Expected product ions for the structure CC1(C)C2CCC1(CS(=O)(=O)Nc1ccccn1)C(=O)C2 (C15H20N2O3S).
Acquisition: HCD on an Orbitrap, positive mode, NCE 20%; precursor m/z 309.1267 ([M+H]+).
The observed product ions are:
[95.0602,21.9] "C5H7N2+",[109.1010,17.3] "C8H13+",[123.1167,15.9] "C9H15+",[151.1115,51.9] "C10H15O+",[215.0735,52.0] "C10H15O3S+",[227.1541,21.6],[291.1160,100.0] "C15H19N2O2S+",[309.1263,98.8] "C15H21N2O3S+"
